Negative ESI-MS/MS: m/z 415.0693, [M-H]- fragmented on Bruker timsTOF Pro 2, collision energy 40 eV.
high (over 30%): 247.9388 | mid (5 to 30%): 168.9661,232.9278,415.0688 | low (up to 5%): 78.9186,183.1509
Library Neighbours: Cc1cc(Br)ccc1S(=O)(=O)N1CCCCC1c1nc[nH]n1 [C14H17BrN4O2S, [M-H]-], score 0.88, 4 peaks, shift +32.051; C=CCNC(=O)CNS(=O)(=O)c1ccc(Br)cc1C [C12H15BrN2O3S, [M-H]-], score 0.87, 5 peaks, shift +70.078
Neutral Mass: 416.0769
Formula: C17H25BrN2O3S
Diagnostic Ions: 78.9186 = bromide
Groups: amide, sulfonamide, benzene ring, aryl bromide
Smiles: Cc1cc(Br)ccc1S(=O)(=O)NC(C)(C)C(=O)NCC1CCCC1
